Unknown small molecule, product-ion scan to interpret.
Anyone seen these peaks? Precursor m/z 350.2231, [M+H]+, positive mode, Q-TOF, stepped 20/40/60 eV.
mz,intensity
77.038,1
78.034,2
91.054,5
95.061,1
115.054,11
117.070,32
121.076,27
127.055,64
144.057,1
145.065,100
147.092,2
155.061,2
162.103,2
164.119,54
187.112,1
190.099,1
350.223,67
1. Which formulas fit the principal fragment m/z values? 164.119 C9H14N3+; 145.065 C10H9O+; 127.055 C10H7+; 121.076 C7H9N2+; 117.070 C9H9+
2. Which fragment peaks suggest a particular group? 91.054 = benzyl/tropylium
3. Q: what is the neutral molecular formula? C22H27N3O
4. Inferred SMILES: CC(C)c1ccc(C2CC2C(=O)N2CCN(c3ccccn3)CC2)cc1
